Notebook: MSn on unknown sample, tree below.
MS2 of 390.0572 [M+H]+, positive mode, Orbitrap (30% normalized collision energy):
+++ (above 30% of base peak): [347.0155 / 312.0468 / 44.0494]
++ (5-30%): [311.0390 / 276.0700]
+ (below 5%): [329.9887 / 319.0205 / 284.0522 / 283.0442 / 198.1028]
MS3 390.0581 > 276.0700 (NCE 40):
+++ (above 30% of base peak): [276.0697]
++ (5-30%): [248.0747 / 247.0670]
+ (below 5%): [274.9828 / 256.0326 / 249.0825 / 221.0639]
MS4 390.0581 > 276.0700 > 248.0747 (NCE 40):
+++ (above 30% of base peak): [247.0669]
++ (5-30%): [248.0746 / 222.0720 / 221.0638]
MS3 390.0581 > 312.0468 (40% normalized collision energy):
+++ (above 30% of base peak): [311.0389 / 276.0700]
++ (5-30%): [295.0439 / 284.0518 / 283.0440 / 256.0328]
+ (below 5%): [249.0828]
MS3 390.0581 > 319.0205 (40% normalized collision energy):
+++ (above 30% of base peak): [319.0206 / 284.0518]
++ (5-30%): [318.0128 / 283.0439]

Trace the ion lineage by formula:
C19H15Cl2FN3O+ -(C3H5NO)-> C16H10Cl2FN2+
What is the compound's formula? C19H14Cl2FN3O. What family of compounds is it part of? Alkaloids and derivatives > Harmala alkaloids. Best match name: Cipargamin. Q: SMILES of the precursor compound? CC1Cc2c([nH]c3cc(Cl)c(F)cc23)C2(N1)C(=O)Nc1ccc(Cl)cc12.
